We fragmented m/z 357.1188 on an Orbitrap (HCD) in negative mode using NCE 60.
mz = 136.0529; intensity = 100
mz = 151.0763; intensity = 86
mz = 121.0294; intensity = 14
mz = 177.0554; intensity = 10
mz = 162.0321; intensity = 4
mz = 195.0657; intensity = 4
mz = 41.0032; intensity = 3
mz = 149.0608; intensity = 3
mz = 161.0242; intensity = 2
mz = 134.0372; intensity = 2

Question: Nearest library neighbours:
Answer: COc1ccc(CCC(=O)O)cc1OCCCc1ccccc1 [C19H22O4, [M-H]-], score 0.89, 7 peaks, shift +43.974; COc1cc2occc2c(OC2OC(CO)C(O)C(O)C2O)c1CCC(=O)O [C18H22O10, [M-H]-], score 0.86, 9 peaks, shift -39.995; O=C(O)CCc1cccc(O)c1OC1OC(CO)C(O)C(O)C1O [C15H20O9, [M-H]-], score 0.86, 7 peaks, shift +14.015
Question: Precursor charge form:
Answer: [M-H]-
Question: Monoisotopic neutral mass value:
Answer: 358.1264
Question: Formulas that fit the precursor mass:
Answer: C16H21F2N2O3P (+0.8 ppm), C16H22O9 (-0.9 ppm), C10H21ClF2N8S (-1.6 ppm), C10H23N4O8P (+2.0 ppm), C15H20F2N4O2S (-4.0 ppm); 47 CHNOPSFCl formulas within 5 ppm
Question: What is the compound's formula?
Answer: C16H22O9
Question: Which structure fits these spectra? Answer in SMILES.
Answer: COc1ccc(CCC(=O)O)c(OC2OC(CO)C(O)C(O)C2O)c1
Question: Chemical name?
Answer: 3-(2-Glucosyloxy-4-Methoxyphenyl)propanoic acid
